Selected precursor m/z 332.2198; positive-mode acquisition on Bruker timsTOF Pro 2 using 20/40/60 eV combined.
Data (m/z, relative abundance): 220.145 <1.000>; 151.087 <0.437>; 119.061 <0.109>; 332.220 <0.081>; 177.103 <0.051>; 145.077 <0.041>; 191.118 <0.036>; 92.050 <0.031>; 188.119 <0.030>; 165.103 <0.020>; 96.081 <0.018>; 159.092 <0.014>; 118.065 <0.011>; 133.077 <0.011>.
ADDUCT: [M+H]+
FORMULA: C16H25N7O
GROUPS: methoxy; tertiary amine; piperidine; pyrimidine
SMILES: CCCn1nnnc1CN1CCCC(c2ccnc(COC)n2)C1
NAME: 2-(methoxymethyl)-4-{1-[(1-propyl-1H-1,2,3,4-tetrazol-5-yl)methyl]piperidin-3-yl}pyrimidine
